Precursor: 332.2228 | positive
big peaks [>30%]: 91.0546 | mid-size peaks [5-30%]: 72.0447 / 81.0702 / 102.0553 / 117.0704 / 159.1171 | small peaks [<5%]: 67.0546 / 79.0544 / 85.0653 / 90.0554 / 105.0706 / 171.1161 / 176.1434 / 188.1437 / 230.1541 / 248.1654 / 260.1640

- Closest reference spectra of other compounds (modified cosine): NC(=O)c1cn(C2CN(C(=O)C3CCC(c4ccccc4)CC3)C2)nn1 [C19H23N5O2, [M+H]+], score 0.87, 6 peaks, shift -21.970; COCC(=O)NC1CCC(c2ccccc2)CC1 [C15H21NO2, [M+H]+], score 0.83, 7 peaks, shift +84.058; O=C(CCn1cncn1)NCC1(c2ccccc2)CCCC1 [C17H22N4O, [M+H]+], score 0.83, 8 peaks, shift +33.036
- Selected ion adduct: [M+H]+
- What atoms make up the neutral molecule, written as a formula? C20H29NO3
- Which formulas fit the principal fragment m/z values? 159.1171 C12H15+; 91.0546 C7H7+; 81.0702 C6H9+
- Characteristic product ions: 91.0546 = benzyl/tropylium
- Enter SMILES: O=C(CCOC1CCOCC1)NC1CCCCC1c1ccccc1
- Instrument: Bruker timsTOF Pro 2
- Collision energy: 40 eV
- Collision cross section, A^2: 183.2
